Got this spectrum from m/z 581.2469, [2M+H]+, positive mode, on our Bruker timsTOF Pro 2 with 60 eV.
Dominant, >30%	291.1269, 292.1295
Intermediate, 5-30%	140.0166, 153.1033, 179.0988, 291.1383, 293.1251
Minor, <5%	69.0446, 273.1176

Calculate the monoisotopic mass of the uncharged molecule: 290.1201. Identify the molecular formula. C14H18N4OS. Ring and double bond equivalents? 8. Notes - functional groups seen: amide; imidazole; thiazole. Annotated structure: Cc1nc(C)c(C(=O)NCC2CCc3nccn3C2)s1.
